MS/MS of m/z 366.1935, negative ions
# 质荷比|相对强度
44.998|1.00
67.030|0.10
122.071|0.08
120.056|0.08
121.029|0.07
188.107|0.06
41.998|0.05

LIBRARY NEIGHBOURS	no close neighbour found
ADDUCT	[M-H]-
FORMULA	C20H25N5O2
SMILES	O=C(NCc1ccc(C(=O)N2CCCCC2)cc1)N1CCn2cncc2C1
INSTRUMENT	Orbitrap ID-X
COLLISION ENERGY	60% (normalized)
